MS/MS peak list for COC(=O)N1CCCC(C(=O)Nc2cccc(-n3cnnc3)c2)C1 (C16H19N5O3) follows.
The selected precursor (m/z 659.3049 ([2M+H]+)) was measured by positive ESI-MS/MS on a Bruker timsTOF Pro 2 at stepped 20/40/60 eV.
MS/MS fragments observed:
330.157 999; 142.087 85; 270.138 61; 162.086 38; 161.083 37; 84.081 31; 112.077 23
CCS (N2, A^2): 285.0
